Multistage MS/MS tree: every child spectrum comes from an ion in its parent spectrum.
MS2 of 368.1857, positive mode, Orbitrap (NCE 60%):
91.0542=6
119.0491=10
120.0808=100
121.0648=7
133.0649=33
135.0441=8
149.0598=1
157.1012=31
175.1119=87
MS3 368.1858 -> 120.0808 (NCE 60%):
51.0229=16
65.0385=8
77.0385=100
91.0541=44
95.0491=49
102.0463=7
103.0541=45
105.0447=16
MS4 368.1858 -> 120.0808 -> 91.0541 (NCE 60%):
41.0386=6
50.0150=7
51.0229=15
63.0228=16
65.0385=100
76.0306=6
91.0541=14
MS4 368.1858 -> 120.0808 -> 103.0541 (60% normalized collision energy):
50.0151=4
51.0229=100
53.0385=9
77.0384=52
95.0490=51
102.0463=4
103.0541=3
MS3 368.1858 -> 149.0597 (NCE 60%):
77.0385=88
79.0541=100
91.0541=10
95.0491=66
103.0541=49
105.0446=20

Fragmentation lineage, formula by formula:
C22H26NO4+ -(C14H16O4)-> C8H10N+ -(CH3N)-> C7H7+
C22H26NO4+ -(C14H16O4)-> C8H10N+ -(H3N)-> C8H7+
C22H26NO4+ -(C13H17NO2)-> C9H9O2+
{"adduct": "[M+H]+", "formula": "C22H25NO4", "smiles": "CC1(C)CCc2cc(CC(=O)NC(Cc3ccccc3)C(=O)O)ccc2O1"}
